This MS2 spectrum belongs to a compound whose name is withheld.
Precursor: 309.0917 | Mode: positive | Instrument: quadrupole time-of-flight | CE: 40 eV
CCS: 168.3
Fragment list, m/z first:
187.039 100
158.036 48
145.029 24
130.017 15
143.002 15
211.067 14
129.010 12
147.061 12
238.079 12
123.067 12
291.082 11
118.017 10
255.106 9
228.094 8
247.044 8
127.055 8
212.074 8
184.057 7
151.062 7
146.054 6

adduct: [M+H]+
formula: C14H14ClFN4O
groups: alcohol, aniline nitrogen, benzene ring, pyrrolidine, pyrimidine, aryl fluoride, aryl chloride
smiles: Nc1ncnc(N2CC(O)CC2c2ccc(F)cc2)c1Cl
